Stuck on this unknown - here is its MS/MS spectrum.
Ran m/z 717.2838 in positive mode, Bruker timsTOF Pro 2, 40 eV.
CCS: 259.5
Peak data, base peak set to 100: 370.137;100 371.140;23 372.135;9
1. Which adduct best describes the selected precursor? [2M+Na]+
2. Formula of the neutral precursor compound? C18H22FN3OS
3. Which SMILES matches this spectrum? CN(Cc1nccs1)C(=O)NC(c1ccccc1F)C1CCCC1
4. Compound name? 1-[cyclopentyl(2-fluorophenyl)methyl]-3-methyl-3-[(1,3-thiazol-2-yl)methyl]urea
